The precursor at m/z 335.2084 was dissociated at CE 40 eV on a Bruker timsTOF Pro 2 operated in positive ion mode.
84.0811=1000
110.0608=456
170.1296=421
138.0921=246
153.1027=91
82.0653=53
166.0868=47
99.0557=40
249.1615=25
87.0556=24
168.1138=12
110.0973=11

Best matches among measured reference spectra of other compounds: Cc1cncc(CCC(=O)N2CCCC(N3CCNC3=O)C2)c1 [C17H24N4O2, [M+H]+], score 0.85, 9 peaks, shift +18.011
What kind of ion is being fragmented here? [M+H]+
Neutral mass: 334.2005
Formula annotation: C17H26N4O3
Main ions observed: 170.1296 C8H16N3O+; 110.0608 C6H8NO+; 84.0811 C5H10N+
What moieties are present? amide, urea, piperidine
SMILES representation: CCc1noc(CC)c1CC(=O)N1CCCC(N2CCNC2=O)C1
Any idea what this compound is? 1-{1-[2-(3,5-diethyl-1,2-oxazol-4-yl)acetyl]piperidin-3-yl}imidazolidin-2-one
